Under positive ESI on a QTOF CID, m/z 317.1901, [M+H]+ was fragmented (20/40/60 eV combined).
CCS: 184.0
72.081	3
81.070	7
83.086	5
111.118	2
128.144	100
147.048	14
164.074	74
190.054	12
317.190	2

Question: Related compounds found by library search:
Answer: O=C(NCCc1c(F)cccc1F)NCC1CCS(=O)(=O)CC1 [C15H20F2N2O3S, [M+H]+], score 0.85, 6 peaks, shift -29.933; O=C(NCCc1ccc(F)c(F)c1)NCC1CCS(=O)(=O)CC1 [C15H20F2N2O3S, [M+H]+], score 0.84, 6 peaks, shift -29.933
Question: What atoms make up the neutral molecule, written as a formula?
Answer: C15H28N2O3S
Question: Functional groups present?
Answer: sulfone; urea
Question: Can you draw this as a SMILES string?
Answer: CC1CCC(NC(=O)NC2CC2CC(C)(C)C)CS1(=O)=O
